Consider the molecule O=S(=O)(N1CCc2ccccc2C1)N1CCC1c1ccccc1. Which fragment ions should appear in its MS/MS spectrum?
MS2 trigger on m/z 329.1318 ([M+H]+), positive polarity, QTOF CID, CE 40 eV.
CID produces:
+++ [over 30%]: m/z 132.082 [C9H10N+]	178.031 [C9H8NOS+]
++ [5 to 30%]: m/z 122.087	169.002	222.060 [C11H12NO2S+]
Collision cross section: 247.0
